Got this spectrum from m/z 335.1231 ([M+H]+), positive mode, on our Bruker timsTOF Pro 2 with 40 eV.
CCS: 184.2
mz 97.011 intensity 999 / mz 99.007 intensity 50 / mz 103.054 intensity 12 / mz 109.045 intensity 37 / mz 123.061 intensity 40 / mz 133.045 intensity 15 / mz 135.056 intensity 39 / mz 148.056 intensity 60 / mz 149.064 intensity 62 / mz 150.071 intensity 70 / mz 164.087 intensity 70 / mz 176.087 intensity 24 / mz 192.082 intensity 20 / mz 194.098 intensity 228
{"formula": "C17H19FN2O2S", "fragments": "194.098 C11H13FNO+, 164.087 C10H11FN+, 150.071 C9H9FN+, 148.056 C9H7FN+, 123.061 C8H8F+, 109.045 C7H6F+, 97.011 C5H5S+", "groups": "amide; tertiary amine; benzene ring; morpholine; thiophene; aryl fluoride", "smiles": "O=C(CN1CCOC(c2ccc(F)cc2)C1)NCc1cccs1"}
